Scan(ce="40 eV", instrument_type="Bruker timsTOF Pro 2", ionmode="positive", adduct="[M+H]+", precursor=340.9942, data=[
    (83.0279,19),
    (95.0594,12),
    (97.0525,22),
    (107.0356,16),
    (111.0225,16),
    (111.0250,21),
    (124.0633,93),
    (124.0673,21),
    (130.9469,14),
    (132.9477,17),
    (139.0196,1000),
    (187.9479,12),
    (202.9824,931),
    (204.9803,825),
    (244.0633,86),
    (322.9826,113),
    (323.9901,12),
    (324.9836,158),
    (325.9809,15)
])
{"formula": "C13H10BrFN2O3", "smiles": "Cn1cc(Br)c(=O)c(NC(=O)c2ccc(O)cc2F)c1"}
